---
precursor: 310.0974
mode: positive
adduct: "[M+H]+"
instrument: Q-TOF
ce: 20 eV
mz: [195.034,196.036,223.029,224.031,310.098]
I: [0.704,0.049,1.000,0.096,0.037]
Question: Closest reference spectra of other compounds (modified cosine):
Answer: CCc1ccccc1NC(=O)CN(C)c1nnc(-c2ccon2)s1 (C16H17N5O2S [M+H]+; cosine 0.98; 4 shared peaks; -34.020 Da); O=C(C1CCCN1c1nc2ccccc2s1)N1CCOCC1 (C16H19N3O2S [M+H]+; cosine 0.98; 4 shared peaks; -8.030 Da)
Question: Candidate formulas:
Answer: C20H11N3O (-0.3 ppm), C12H15N5O3S (+1.8 ppm), C10H17F5NO2P (-5.1 ppm), C19H16ClNO (-6.2 ppm), C11H18Cl2FN5 (-7.1 ppm); 50 CHNOPSFCl formulas within 10 ppm
Question: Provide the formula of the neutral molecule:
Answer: C12H15N5O3S
Question: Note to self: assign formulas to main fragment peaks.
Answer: 223.029 C8H7N4O2S+, 195.034 C7H7N4OS+
Question: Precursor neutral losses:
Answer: C4H9NO (morpholine) to 223.029
Question: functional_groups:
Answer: amide, morpholine
Question: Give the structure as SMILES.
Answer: CN(CC(=O)N1CCOCC1)c1nnc(-c2ccon2)s1
